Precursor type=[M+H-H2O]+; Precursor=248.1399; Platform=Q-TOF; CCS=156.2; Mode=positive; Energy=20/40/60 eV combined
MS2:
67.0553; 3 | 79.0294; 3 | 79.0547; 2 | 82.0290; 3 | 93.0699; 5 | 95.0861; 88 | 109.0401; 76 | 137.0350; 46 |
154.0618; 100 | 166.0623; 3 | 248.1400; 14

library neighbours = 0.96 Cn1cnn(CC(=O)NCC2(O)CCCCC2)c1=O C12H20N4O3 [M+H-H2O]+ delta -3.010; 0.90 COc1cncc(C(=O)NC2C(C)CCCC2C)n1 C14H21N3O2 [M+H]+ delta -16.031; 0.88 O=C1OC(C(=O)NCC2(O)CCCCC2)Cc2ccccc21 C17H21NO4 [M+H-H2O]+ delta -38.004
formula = C13H19N3O3
smiles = COc1cncc(C(=O)NCC2(O)CCCCC2)n1
